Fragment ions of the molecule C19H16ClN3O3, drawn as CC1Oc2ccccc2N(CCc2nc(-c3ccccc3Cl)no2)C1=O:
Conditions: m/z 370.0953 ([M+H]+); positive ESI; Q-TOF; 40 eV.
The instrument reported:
148.0764: 100%
207.0325: 33%
120.0450: 23%
164.0713: 16%
153.0220: 9%
176.0710: 8%
146.0607: 5%
136.0764: 4%
138.0110: 2%
131.0500: 2%
